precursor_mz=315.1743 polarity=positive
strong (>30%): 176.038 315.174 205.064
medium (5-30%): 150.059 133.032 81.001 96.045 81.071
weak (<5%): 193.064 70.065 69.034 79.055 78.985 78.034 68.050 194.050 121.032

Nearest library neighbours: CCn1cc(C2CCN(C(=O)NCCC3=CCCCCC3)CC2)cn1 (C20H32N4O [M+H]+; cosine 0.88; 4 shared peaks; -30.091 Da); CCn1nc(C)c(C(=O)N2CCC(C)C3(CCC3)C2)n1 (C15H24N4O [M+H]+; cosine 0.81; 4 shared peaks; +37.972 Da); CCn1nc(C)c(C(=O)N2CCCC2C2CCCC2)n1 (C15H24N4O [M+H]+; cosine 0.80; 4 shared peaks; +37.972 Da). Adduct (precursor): [M+H]+. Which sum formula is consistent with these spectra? C15H26N2O3S. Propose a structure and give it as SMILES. CS(=O)(=O)C1CCN(C(=O)NCCC2=CCCCCC2)C1. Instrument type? Bruker timsTOF Pro 2. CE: 20/40/60 eV combined. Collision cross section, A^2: 171.9.
